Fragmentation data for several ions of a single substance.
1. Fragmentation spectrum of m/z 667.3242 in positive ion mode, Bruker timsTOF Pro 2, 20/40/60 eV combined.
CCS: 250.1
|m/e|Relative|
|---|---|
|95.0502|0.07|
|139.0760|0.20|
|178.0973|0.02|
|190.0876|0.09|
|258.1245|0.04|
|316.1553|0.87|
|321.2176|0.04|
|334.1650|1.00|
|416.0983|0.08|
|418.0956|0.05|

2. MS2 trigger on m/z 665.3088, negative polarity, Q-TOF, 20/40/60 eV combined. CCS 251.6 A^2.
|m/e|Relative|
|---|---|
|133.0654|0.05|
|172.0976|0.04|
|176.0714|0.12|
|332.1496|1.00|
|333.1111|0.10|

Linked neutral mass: 333.1585 from 667.3242 as [2M+H]+, 333.1580 from 665.3088 as [2M-H]-
{"formula": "C18H23NO5", "fragments": "from the [2M+H]+ precursor, 334.1650 C18H24NO5+; 316.1553 C18H22NO4+; 190.0876 C11H12NO2+; 139.0760 C8H11O2+; 95.0502 C6H7O+", "smiles": "O=C(NCC(C(=O)O)C1CCOCC1)C1COc2ccccc2C1"}
